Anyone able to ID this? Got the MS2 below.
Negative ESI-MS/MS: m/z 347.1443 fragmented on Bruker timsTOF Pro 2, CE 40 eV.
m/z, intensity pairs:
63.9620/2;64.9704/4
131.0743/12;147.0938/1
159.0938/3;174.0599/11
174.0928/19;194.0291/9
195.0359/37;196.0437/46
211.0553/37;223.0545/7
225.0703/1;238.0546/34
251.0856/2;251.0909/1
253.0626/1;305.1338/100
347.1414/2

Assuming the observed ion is [M-H]-, M is 347.1443 + 1.0073 = 348.1516 Da.
Elemental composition C18H24N2O3S (+2.3 ppm, RDBE 8), picked from 66 formulas within 10 ppm.
Fragment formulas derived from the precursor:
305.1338 C16H21N2O2S-, loss of ketene (C2H2O)
238.0546 C11H12NO3S-, loss of C7H11N
196.0437 C9H10NO2S-, loss of C9H13NO
195.0359 C9H9NO2S-, loss of C9H14NO
174.0928 C11H12NO-, loss of C7H11NO2S
174.0599 C7H12NO2S-, loss of C11H11NO
131.0743 C9H9N-, loss of C9H14NO3S
Structural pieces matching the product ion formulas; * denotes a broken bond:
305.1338 *N1CCCc2ccc(S(=O)(=O)NCC3CC=CCC3)cc21
238.0546 *S(=O)(=O)c1ccc2c(c1)N(C(C)=O)CCC2
196.0437 *N1CCCc2ccc(S(*)(=O)=O)cc21
195.0359 *N1CCCc2ccc(S(*)(=O)=O)cc21
These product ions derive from CC(=O)N1CCCc2ccc(S(=O)(=O)NCC3CC=CCC3)cc21, molecular formula C18H24N2O3S.
